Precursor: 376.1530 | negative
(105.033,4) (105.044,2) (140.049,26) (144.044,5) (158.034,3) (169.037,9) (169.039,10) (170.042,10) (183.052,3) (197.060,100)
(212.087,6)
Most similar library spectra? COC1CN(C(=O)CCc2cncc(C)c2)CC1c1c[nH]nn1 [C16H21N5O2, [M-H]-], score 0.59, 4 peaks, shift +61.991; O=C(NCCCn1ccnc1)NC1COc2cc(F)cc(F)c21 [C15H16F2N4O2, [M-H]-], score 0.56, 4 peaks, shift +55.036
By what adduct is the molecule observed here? [M-H]-
Neutral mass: 377.1600
Write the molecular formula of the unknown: C19H19N7O2
SMILES: C1CCn2c1nnc2CNC(=O)c1cc(-c2ccco2)nc2c1c(C)nn2C
MS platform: Bruker timsTOF Pro 2
Energy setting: 60 eV
Collision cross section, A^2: 196.9
